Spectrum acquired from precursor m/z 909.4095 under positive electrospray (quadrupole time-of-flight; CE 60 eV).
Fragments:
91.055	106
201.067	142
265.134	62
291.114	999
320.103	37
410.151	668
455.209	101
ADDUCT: [2M+H]+
FORMULA: C27H26N4O3
FRAGMENTS: 455.209 C27H27N4O3+; 410.151 C25H20N3O3+; 320.103 C18H14N3O3+; 291.114 C18H15N2O2+; 265.134 C17H17N2O+; 201.067 C11H9N2O2+; 91.055 C7H7+
SMILES: CCNC(=O)c1cccc(NC(=O)c2cn(Cc3ccccc3)nc2-c2cccc(OC)c2)c1
